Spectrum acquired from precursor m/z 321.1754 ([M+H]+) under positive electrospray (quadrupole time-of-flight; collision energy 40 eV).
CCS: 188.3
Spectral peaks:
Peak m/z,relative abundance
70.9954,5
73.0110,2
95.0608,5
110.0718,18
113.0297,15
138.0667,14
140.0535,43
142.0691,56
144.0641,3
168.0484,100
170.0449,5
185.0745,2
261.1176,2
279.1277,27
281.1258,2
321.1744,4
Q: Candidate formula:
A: C16H24N4OS
Q: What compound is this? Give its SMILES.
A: CCCc1nc(C)c(C(=O)Nc2c(C)nn(C(C)C)c2C)s1
